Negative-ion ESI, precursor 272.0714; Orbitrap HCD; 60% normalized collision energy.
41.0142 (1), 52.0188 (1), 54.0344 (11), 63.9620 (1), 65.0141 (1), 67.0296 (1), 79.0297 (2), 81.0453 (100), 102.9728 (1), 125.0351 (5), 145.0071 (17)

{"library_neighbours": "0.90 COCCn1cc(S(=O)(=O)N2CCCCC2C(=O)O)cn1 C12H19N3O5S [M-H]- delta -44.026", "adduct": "[M-H]-", "formula": "C10H15N3O4S", "fragments": "145.0071 C4H5N2O2S-; 81.0453 C4H5N2-; 54.0344 C3H4N-", "groups": "carboxylic acid, sulfonamide, pyrazole", "smiles": "c1c(S(=O)(=O)N(CC(=O)O)CC2CC2)cnn1C"}
